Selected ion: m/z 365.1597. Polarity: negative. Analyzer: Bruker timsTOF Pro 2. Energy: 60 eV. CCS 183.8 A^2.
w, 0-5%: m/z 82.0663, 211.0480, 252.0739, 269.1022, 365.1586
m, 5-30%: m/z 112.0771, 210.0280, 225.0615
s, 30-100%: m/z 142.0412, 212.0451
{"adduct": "[M-H]-", "formula": "C18H21F3N4O", "smiles": "C1CCCCN(CCCNc2nc(C(F)(F)F)nc3ccccc23)C1=O"}
